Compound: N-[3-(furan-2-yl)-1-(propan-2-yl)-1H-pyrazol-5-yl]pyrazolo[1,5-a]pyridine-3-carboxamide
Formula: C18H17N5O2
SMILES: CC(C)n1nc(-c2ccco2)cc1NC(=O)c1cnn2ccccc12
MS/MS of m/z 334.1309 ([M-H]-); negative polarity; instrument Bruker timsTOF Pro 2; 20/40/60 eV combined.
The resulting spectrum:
+++, > 30 %:
117.046, 148.052, 334.132
++, 5–30 %:
120.056
+, ≤ 5 %:
104.038, 190.099
